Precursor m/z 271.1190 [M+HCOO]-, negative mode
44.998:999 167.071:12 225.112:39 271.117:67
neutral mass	226.1205
candidate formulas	C12H18O4 (+1.3 ppm), C10H20F2OS (+2.2 ppm), C9H19FO5 (-3.8 ppm), C13H14N4 (-4.6 ppm)
formula	C12H18O4
neutral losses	CH2O2 (formic acid from the adduct) to 225.112
class	Carbonyl compounds
name	acremine A
smiles	CC(C)(O)C=CC1=CC(=O)C(C)(O)CC1O
reported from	Myceliophthora lutea, Acremonium byssoides
instrument	Orbitrap ID-X
collision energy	NCE 15%
